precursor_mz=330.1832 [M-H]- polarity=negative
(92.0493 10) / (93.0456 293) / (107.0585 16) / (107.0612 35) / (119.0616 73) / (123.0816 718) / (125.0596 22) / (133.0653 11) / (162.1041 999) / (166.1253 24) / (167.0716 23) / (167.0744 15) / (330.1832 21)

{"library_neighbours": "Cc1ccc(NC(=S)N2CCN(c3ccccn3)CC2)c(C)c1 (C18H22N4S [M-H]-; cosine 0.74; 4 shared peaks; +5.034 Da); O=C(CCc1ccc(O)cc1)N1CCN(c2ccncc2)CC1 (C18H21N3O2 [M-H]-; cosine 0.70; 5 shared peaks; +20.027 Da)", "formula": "C18H25N3O3", "precursor_ion": "C18H24N3O3-", "fragments": "162.1041 C9H12N3-, 123.0816 C8H11O-, 119.0616 C7H7N2-, 107.0612 C6H7N2-, 93.0456 C5H5N2-", "smiles": "O=C(O)CC1(CC(=O)N2CCN(c3ccccn3)CC2)CCCC1", "instrument": "Bruker timsTOF Pro 2", "collision_energy": "40 eV", "ccs": "185.2"}
